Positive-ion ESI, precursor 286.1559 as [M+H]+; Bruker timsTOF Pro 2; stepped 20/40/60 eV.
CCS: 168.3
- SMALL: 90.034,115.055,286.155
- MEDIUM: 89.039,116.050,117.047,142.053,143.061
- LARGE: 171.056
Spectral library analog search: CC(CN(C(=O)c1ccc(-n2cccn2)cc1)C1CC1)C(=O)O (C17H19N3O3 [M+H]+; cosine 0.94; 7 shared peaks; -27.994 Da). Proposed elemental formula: C16H19N3O2. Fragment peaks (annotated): 171.056 C10H7N2O+, 143.061 C9H7N2+, 142.053 C9H6N2+, 116.050 C8H6N+, 89.039 C7H5+. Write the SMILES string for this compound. CC1COCCN(C(=O)c2ccc(-n3cccn3)cc2)C1.
